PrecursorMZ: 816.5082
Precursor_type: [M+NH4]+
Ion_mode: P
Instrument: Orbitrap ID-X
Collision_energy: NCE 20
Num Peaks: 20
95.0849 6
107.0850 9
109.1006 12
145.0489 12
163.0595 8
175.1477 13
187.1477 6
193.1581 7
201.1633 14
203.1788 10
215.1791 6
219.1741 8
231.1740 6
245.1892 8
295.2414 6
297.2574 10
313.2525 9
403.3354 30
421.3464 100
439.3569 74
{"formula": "C42H70O14", "groups": "alcohol, glycoside, steroid-type tetracycle", "smiles": "CC(=CCCC(CO)C1CCC2(C)C3CCC4C(C)(C)C(OC5OC(CO)C(O)C(O)C5O)CC(O)C45CC35CCC12C)COC1OC(CO)C(O)C(O)C1O"}
